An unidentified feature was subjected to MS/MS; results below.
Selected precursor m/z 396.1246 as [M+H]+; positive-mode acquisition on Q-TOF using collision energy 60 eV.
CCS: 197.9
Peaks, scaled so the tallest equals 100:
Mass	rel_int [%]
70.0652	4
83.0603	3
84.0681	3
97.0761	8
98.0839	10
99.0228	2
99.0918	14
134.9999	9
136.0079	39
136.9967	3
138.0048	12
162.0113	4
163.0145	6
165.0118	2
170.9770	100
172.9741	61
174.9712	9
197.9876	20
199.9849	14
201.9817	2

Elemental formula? C19H23Cl2N3O2
Suggested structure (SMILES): Clc1cc(Cl)cc(-c2nc(CN3CCN(CC4CCOC4)CC3)co2)c1
Compound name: 1-{[2-(3,5-dichlorophenyl)-1,3-oxazol-4-yl]methyl}-4-[(oxolan-3-yl)methyl]piperazine
